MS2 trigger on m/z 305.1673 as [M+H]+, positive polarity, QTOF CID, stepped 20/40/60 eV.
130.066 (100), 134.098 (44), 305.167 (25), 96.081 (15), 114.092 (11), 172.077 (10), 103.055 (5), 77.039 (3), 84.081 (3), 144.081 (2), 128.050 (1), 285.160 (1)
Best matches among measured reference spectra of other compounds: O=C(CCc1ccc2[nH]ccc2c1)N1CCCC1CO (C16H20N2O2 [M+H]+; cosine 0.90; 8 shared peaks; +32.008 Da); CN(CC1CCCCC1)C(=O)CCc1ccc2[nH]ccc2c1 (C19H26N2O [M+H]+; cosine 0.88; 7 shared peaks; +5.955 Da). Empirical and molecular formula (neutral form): C17H21FN2O2. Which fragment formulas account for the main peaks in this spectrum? 172.077 C8H11FNO2+; 134.098 C6H13FNO+; 130.066 C9H8N+; 114.092 C6H12NO+; 96.081 C6H10N+. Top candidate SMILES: O=C(CCc1ccc2[nH]ccc2c1)N1CCCC(F)(CO)C1.
